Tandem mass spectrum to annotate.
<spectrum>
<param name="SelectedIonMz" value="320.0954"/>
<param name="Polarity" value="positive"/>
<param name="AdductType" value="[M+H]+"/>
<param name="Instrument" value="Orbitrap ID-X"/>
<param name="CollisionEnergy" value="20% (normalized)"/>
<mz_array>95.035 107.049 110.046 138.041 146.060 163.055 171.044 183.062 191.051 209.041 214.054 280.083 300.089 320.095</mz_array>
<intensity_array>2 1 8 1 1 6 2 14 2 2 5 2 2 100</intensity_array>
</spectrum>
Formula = C14H11F2N5O2
Smiles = c1(-c2noc(C3Cc4ccccc4OC3C(F)F)n2)ncn[nH]1
